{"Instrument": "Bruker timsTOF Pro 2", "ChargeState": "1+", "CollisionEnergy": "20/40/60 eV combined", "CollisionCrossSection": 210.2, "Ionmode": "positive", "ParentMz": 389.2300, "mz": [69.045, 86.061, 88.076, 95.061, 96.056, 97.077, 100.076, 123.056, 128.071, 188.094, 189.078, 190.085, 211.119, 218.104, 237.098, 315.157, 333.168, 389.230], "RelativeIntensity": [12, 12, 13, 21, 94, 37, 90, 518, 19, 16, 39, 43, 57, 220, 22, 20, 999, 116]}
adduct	[M+H]+
formula	C19H28N6O3
groups	amide; morpholine; pyrazole
smiles	CCc1c(C(=O)Nc2cnn(CC(=O)N3CCOCC3)c2)cnn1C(C)(C)C
